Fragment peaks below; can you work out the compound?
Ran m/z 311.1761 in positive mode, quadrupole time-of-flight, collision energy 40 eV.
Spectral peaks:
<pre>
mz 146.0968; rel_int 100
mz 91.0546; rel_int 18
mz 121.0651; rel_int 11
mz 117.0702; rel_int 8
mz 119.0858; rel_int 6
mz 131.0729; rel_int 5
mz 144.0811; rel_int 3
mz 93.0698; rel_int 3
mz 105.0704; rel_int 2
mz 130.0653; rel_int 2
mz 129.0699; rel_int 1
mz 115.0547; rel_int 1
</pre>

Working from [M+H]+: M = 311.1761 - 1.0073 = 310.1688 Da.
Even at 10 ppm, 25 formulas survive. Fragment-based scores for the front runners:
C12H22N8S 0.0 ppm, 93%
C16H23FN2O3 -1.4 ppm, 100%
C19H22N2O2 +2.2 ppm, 100%
C12H19FN8O +7.2 ppm, 100%
C16H26N2O2S -8.6 ppm, 100%
Coverage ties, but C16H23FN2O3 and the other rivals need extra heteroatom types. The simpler C19H22N2O2 is right (+2.2 ppm; RDBE 10).
Explaining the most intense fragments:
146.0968 C10H12N+, loss of C9H11NO2
121.0651 C8H9O+, loss of C11H14N2O
119.0858 C9H11+, loss of C10H12N2O2
117.0702 C9H9+, loss of C10H14N2O2
91.0546 C7H7+, loss of C12H16N2O2; benzyl/tropylium
Bond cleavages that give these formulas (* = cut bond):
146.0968 *CN1CCc2ccccc2C1
121.0651 *Cc1ccccc1OC
119.0858 *CCc1ccccc1C*
117.0702 *CCc1ccccc1C*
So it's COc1ccccc1CNC(=O)CN1CCc2ccccc2C1, which fits C19H22N2O2.
